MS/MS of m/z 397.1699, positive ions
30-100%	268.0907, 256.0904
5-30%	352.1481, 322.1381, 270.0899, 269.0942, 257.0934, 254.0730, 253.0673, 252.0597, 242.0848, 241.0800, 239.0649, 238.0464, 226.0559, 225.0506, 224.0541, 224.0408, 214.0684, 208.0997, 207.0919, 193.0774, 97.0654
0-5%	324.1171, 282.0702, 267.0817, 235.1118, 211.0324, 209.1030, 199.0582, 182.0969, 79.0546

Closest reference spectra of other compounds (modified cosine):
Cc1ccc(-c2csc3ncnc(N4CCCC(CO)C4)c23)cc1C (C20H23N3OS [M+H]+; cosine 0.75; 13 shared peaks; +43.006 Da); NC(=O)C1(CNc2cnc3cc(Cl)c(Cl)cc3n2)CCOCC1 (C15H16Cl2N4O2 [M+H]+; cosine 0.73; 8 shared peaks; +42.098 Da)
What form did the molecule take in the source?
[M+H]+
Monoisotopic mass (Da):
396.1620
From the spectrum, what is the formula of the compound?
C21H24N4O2S
Precursor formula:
C21H25N4O2S+
What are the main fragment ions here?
268.0907 C15H14N3S+; 256.0904 C14H14N3S+; 241.0800 C14H13N2S+; 226.0559 C13H10N2S+; 224.0541 C14H10NS+
Substructures:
amide, benzene ring, thiophene, pyrimidine
Enter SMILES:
C(Nc1ncnc2scc(-c3ccc(C)c(C)c3)c12)C1(C(N)=O)CCOCC1
Instrument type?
Bruker timsTOF Pro 2
CE:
60 eV
Collision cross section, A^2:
193.0
